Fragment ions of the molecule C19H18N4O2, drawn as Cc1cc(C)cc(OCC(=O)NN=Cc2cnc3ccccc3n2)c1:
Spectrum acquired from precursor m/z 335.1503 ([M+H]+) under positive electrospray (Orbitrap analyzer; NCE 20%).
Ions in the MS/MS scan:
335.151:20 C19H19N4O2+
317.140:9 C19H17N4O+
290.129:3
263.118:5
213.077:6 C11H9N4O+
185.082:32 C10H9N4+
173.082:100 C9H9N4+
170.072:24
163.076:10 C10H11O2+
161.084:7 C10H11NO+
160.076:7 C10H10NO+
158.071:2 C9H8N3+
157.076:4 C10H9N2+
156.056:4 C9H6N3+
135.081:17 C9H11O+
123.080:4 C8H11O+
